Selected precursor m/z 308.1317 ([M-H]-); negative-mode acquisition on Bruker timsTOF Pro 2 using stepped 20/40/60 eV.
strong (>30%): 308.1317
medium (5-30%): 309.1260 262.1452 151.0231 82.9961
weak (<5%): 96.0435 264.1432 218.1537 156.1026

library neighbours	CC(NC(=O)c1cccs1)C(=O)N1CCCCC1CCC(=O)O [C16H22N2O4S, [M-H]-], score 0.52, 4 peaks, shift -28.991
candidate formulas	C9H17F6N5 (+0.5 ppm), C16H23NO3S (-2.9 ppm), C14H17F2N5O (-3.7 ppm); 27 CHNOPSFCl formulas within 10 ppm
formula	C16H23NO3S
smiles	CC(Cc1cccs1)C(=O)N1CCCC(CCC(=O)O)C1
